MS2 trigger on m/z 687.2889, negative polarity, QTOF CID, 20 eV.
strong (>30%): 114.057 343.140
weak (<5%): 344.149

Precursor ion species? [2M-H]-. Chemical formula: C17H20N4O4. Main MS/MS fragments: 114.057 C5H8NO2-. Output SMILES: COc1ccc(Cn2ccc(NC(=O)N3CCC(C(=O)O)C3)n2)cc1.
